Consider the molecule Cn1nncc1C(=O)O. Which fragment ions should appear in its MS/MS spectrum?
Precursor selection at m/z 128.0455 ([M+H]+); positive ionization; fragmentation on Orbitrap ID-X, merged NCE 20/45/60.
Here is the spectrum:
STRONG, over 30%: 128.045 [C4H6N3O2+]
MEDIUM, 5 to 30%: 41.026 42.034 84.055 [C3H6N3+]
WEAK, up to 5%: 43.029
